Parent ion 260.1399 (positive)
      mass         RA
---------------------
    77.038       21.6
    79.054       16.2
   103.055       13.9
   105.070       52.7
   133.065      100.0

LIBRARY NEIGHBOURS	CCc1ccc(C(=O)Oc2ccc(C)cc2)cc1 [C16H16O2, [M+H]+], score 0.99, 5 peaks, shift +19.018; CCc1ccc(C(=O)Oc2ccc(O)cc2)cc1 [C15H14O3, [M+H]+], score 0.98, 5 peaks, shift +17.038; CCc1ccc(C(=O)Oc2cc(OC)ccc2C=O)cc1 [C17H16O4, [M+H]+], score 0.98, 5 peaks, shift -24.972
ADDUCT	[M+H]+
NEUTRAL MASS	259.1321
FORMULA	C14H17N3O2
FRAGMENTS	133.065 C9H9O+, 105.070 C8H9+, 103.055 C8H7+, 77.038 C6H5+
DIAGNOSTIC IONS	77.038 = phenyl
RDBE	8
SMILES	Cc1cc(C)cc(C(=O)N(C)CCc2ncon2)c1
INSTRUMENT	Bruker timsTOF Pro 2
COLLISION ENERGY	20/40/60 eV combined
CCS	160.5
